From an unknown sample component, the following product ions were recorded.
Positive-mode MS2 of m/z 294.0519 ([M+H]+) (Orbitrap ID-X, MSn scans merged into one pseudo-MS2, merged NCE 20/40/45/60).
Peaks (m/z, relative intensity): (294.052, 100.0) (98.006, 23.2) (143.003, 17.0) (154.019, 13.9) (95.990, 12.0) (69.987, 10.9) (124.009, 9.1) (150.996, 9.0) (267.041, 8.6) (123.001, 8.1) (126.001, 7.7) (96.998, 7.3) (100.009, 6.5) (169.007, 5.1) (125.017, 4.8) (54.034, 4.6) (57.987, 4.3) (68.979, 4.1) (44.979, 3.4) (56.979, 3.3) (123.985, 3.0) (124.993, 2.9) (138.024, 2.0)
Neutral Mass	293.0446
Precursor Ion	C10H11F3N3O2S+
Formula	C10H10F3N3O2S
Rdbe	6
Groups	amide; alcohol; imidazole; thiazole; trifluoromethyl
Smiles	CC(O)(CNC(=O)c1csc2cncn12)C(F)(F)F
